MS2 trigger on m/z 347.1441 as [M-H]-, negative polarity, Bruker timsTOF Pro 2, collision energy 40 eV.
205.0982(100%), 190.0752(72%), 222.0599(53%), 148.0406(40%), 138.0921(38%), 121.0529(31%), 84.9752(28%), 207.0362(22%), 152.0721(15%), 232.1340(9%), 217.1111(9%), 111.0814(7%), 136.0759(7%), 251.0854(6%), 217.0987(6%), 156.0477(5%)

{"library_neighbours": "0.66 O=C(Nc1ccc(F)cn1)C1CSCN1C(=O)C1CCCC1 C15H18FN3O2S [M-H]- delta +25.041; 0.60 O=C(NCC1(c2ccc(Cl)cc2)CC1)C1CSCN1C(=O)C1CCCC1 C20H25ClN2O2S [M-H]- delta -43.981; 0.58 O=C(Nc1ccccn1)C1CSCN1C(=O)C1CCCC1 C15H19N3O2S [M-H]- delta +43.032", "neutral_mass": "348.1508", "candidate_formulas": "C18H24N2O3S (+1.8 ppm), C12H27Cl2FN4O2 (+5.4 ppm), C18H27ClF2S (+6.8 ppm); 68 CHNOPSFCl formulas within 10 ppm", "formula": "C18H24N2O3S", "smiles": "C1CCCC1C(=O)N1CSCC1C(=O)Nc1ccc(OC)cc1C"}
